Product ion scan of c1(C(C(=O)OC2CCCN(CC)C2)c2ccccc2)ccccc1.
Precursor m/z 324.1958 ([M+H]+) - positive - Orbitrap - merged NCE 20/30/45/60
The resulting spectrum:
strong (>30%): 167.0859 112.1120 324.1960 84.0807
medium (5-30%): 165.0703 152.0623 56.0494 130.1227 166.0782 58.0651
